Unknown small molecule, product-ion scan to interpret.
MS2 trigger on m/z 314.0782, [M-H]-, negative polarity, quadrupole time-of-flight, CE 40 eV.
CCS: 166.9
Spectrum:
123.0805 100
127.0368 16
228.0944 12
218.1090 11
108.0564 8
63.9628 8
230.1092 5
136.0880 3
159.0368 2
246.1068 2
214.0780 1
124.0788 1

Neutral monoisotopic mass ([M-H]-): 314.0782 + 1.0073 = 315.0855 Da
Taking C13H15F2N3O2S from the 54 candidates at 10 ppm (+0.5 ppm error, RDBE 7).
Observed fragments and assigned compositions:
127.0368 C7H5F2-, loss of C6H9N3O2S
108.0564 C5H6N3-, loss of C8H8F2O2S
63.9628 O2S-, loss of C13H14F2N3
Fragment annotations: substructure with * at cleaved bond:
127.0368 *Cc1ccc(F)cc1F
Formula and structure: C13H15F2N3O2S; CC(C)c1cc(NS(=O)(=O)Cc2ccc(F)cc2F)[nH]n1
